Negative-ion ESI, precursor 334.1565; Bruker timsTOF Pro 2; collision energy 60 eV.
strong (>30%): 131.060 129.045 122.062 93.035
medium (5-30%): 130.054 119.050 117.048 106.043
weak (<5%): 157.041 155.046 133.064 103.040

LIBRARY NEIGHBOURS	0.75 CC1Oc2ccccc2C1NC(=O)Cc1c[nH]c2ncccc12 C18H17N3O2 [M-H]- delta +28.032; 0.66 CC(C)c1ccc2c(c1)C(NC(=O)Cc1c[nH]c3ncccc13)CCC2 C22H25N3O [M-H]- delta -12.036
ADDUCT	[M-H]-
FORMULA	C20H21N3O2
PRECURSOR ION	C20H20N3O2-
SMILES	c1cccc(CNC(=O)Cc2c[nH]c3ncccc23)c1OC1CCC1
